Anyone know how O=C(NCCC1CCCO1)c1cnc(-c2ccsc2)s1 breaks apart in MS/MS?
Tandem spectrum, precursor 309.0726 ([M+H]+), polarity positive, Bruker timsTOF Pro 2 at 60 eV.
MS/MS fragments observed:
79.0544 [4]
97.0110 [6]
110.0067 [25]
122.0063 [29]
123.0140 [14]
124.0222 [18]
126.9677 [26]
136.0222 [23]
138.9678 [8]
165.9787 [100]
167.9942 [69]
169.9900 [7]
Ion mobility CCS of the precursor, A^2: 174.7
